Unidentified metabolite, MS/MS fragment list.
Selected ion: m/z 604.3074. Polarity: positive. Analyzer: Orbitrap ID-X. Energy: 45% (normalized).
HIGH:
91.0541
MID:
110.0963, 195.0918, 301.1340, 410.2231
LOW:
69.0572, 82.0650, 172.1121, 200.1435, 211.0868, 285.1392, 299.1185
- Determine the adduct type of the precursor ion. [M+H]+
- Formula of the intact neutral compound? C40H37N5O
- Structural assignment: c1ccc(Cn2c(-c3ccc(OCC(C4CCNCC4)n4c(-c5ccccc5)nc5ccccc54)cc3)nc3ccccc32)cc1
- What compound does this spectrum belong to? Deltarasin
